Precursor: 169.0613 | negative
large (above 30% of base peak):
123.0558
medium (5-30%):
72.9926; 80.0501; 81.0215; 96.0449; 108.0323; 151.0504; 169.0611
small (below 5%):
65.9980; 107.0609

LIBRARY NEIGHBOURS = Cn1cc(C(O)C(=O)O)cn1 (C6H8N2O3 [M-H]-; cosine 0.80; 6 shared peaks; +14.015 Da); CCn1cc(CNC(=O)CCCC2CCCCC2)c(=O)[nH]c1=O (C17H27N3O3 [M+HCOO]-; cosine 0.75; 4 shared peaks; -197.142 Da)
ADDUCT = [M-H]-
NEUTRAL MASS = 170.0691
FORMULA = C7H10N2O3
FRAGMENTS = 151.0504 C7H7N2O2-, 123.0558 C6H7N2O-, 108.0323 C5H4N2O-, 107.0609 C6H7N2-, 96.0449 C5H6NO-, 80.0501 C5H6N-, 72.9926 C2HO3-
NEUTRAL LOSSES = H2O (water) to 151.0504, CH2O2 (formic acid (or H2O + CO)) to 123.0558
SMILES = Cn1cc(CC(O)C(=O)O)cn1
INSTRUMENT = Orbitrap ID-X
COLLISION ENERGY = 30% (normalized)
